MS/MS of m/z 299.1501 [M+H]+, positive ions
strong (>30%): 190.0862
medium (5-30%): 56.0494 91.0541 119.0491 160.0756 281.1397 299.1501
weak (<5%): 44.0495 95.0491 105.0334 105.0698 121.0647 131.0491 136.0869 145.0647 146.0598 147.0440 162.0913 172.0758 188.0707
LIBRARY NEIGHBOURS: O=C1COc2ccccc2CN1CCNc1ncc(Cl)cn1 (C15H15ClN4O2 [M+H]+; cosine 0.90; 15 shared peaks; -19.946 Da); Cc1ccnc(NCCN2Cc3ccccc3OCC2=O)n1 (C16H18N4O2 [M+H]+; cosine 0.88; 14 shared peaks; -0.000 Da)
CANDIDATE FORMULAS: C16H18N4O2 (-0.5 ppm), C11H19ClN8 (+2.4 ppm), C9H18N10S (-2.8 ppm), C11H21F3N4S (-3.6 ppm), C13H19FN4O3 (-4.3 ppm); 16 CHNOPSFCl formulas within 5 ppm
FORMULA: C16H18N4O2
PRECURSOR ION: C16H19N4O2+
DIAGNOSTIC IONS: 91.0541 = benzyl/tropylium
SMILES: Cc1cnc(NCCN2Cc3ccccc3OCC2=O)nc1
INSTRUMENT: Orbitrap ID-X
COLLISION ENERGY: NCE 20/30/60 merged
